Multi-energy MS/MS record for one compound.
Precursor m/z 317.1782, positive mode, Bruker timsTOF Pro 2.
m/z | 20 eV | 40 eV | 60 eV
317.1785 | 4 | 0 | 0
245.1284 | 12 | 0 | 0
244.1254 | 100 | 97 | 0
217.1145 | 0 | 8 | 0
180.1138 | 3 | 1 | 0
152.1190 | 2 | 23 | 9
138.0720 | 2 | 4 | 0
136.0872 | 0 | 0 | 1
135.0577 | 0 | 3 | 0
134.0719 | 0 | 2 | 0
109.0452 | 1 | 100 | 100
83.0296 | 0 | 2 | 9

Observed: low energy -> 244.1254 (C14H15FN3+) base peak; high energy -> 109.0452 (C7H6F+) base peak.
1. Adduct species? [M+H]+
2. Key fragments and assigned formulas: 244.1254 C14H15FN3+; 109.0452 C7H6F+
3. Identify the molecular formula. C17H21FN4O
4. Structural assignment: CN(C)C(=O)C1c2cnn(C)c2CCN1Cc1cccc(F)c1
